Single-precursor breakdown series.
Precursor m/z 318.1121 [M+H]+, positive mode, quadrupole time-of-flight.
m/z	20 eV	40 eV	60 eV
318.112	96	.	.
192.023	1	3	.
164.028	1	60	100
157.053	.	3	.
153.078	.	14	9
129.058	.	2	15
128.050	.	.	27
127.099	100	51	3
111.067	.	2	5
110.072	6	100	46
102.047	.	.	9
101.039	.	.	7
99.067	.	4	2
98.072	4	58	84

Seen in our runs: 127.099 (C5H11N4+) tops the low-energy scan, 164.028 (C9H7ClN+) tops the high-energy scan.
MS2 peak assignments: 164.028 C9H7ClN+, 153.078 C6H9N4O+, 129.058 C9H7N+, 128.050 C9H6N+, 127.099 C5H11N4+, 110.072 C5H8N3+, 98.072 C4H8N3+. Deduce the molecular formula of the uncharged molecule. C15H16ClN5O. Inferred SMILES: Cc1nnc(CNC(=O)Cc2c[nH]c3cc(Cl)ccc23)n1C.
